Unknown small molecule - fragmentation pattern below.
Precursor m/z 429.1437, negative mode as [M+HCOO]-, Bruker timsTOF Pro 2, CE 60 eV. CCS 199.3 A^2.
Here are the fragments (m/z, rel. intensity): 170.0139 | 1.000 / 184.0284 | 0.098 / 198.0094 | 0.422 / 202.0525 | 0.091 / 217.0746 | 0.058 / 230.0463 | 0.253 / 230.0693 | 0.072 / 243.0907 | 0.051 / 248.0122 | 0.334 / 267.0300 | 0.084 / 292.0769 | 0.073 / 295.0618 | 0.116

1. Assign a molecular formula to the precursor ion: C19H26ClN2O7-
2. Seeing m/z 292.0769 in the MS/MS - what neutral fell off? C4H11NO4
3. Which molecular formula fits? C18H25ClN2O5
4. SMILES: C(=O)(c1cc(Cl)c(OCCC)c(OCC)c1)N1CCCC(O)(C(N)=O)C1
